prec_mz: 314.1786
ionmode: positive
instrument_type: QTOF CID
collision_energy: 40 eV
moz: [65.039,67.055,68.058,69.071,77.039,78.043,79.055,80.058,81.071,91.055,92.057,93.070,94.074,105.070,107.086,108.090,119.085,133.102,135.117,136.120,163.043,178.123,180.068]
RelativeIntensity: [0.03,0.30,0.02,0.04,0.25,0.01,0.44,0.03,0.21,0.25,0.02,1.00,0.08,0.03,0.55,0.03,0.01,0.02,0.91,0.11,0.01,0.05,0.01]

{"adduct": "[M+H]+", "formula": "C16H27NO3S", "groups": "amide; sulfone", "smiles": "CC(C)CS(=O)(=O)CC(=O)NC1CC2CC1C1CCCC21"}
